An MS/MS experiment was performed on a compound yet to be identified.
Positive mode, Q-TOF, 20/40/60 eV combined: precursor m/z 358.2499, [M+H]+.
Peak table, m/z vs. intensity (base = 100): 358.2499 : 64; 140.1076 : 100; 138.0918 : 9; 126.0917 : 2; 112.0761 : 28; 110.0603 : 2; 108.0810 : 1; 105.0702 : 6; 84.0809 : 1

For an [M+H]+ ion, the uncharged species has mass 358.2499 - 1.0073 = 357.2426 Da.
Considering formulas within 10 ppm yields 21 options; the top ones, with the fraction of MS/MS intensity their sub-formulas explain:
C18H32FN3O3 -0.4 ppm, 100%
C19H36NO3P -1.8 ppm, 100%
C21H31N3O2 +2.8 ppm, 100%
C18H35N3O2S -6.6 ppm, 100%
C14H28FN9O +7.1 ppm, 100%
Tied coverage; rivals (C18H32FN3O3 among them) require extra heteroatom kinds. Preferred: C21H31N3O2, +2.8 ppm, RDBE 8.
Fragment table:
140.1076 C8H14NO+, loss of C13H18N2O
138.0918 C8H12NO+, loss of C13H20N2O
112.0761 C6H10NO+, loss of C15H22N2O
105.0702 C8H9+, loss of C13H23N3O2
Identified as 1-(morpholin-4-yl)-N-({3-[(pyrrolidin-1-yl)methyl]phenyl}methyl)cyclobutane-1-carboxamide (C21H31N3O2); SMILES: O=C(NCc1cccc(CN2CCCC2)c1)C1(N2CCOCC2)CCC1
